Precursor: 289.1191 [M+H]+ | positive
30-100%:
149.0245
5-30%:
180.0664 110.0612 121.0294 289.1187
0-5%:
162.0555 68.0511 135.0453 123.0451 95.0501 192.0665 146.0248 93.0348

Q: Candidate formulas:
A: C15H16N2O4 (+2.8 ppm), C10H17ClN6O2 (+5.8 ppm), C16H17FN2S (+7.6 ppm), C8H13FN8O3 (+8.2 ppm); 38 CHNOPSFCl formulas within 10 ppm
Q: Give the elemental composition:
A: C15H16N2O4
Q: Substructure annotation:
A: amide; benzene ring
Q: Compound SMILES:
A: Cc1noc(C)c1CN(C)C(=O)c1ccc2c(c1)OCO2
Q: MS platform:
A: Bruker timsTOF Pro 2
Q: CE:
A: 20/40/60 eV combined
Q: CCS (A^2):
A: 233.2
